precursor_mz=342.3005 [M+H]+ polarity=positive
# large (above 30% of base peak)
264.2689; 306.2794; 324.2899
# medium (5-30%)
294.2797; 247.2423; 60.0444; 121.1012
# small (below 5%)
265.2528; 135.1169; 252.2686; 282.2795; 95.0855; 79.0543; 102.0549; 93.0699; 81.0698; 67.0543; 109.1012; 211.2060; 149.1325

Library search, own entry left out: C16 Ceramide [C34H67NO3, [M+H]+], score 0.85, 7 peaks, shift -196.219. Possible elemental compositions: C20H39NO3 (+0.7 ppm). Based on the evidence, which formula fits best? C20H39NO3. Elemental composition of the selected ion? C20H40NO3+. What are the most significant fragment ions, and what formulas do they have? 324.2899 C20H38NO2+; 306.2794 C20H36NO+; 264.2689 C18H34N+. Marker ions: 264.2689 = d18:1 sphingoid base. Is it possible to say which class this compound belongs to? Sphingolipids / Ceramides. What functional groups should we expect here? amide, alcohol, long alkyl chain. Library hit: N-acetylsphingosine. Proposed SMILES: CCCCCCCCCCCCCC=CC(O)C(CO)NC(C)=O. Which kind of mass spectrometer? Orbitrap ID-X. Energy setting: NCE 15.
